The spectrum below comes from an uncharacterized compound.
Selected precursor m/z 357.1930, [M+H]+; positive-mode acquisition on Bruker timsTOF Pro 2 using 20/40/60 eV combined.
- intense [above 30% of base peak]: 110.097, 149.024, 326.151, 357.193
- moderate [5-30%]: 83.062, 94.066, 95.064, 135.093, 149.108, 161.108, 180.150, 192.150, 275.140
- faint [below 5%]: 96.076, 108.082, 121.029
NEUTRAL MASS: 356.1848
PRECURSOR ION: C19H25N4O3+
FRAGMENTS: 326.151 C18H20N3O3+, 275.140 C15H19N2O3+, 192.150 C11H18N3+, 161.108 C10H13N2+, 149.024 C8H5O3+, 135.093 C8H11N2+, 110.097 C7H12N+, 83.062 C4H7N2+
NEUTRAL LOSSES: CH5N (methylamine) to 326.151
FORMULA: C19H24N4O3
RDBE: 10
GROUPS: amide; tertiary amine; benzene ring; piperidine; imidazole
SMILES: C1Oc2cccc(C(=O)NCC3CCCN(C)C3c3cncn3C)c2O1
